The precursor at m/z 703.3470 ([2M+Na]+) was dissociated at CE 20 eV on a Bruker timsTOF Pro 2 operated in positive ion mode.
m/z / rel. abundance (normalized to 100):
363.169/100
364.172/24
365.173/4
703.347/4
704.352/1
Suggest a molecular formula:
C20H24N2O3
What's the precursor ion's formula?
C40H48N4NaO6+
Annotate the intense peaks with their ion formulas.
363.169 C20H24N2NaO3+
